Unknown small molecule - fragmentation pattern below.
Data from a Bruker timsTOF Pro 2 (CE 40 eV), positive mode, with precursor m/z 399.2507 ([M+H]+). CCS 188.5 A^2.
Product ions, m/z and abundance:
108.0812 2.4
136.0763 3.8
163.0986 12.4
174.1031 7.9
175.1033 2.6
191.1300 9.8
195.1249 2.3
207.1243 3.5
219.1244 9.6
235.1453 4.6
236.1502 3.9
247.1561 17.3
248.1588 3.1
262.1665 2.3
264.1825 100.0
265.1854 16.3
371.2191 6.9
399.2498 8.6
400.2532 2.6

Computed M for [M+H]+: 399.2507 - 1.0073 = 398.2434
For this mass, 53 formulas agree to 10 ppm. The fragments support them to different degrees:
C21H30N6O2 +1.0 ppm, 98%
C18H31FN6O3 -1.9 ppm, 98%
C19H35N4O3P -3.1 ppm, 98%
Result: C21H30N6O2 (+1.0 ppm, RDBE 10). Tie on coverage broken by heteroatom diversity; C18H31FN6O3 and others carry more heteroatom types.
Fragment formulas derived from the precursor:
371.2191 C19H27N6O2+, loss of ethylene (C2H4)
264.1825 C13H22N5O+, loss of C8H9NO
247.1561 C13H19N4O+, loss of C8H12N2O
219.1244 C11H15N4O+, loss of C10H16N2O
191.1300 C10H15N4+, loss of C11H16N2O2
174.1031 C10H12N3+, loss of C11H19N3O2
163.0986 C8H11N4+, loss of C13H20N2O2
Substructure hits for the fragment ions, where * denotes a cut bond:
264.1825 *NC1CCN(c2nc(C(=O)N(C)C)nc(C)c2C)C1
247.1561 *C1CCN(c2nc(C(=O)N(C)C)nc(C)c2C)C1
191.1300 *NC1CCN(c2nc(*)nc(C)c2C)C1
174.1031 *c1nc(C)c(C)c(N2CCC(*)C2)n1
So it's Cc1nc(C(=O)N(C)C)nc(N2CCC(NCc3conc3C3CCC3)C2)c1C, which fits C21H30N6O2.
